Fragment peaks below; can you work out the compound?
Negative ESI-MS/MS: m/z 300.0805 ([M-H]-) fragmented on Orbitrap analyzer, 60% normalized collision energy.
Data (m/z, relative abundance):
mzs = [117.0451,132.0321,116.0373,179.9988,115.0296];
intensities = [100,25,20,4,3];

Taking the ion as [M-H]-, the neutral mass is 300.0805 + 1.0073 = 301.0878 Da.
Accurate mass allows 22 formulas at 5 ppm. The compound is C15H15N3O2S (-2.4 ppm, 10 rings plus double bonds).
Diagnostic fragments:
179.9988 C7H4N2O2S-, loss of C8H10N
117.0451 C7H5N2-, loss of C8H9NO2S
116.0373 C7H4N2-, loss of C8H10NO2S
Annotation: Cc1ccc(C)c(NS(=O)(=O)c2c[nH]c3ncccc23)c1, C15H15N3O2S
